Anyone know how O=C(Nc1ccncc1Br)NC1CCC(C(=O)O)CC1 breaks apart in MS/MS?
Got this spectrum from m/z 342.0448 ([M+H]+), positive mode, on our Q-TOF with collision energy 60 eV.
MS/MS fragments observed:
# > 30 %
93.0452 [C5H5N2+] 94.0530 [C5H6N2+] 172.9715 [C5H6BrN2+]
# ≤ 5 %
67.0426 [C4H5N+] 81.0710 [C6H9+]
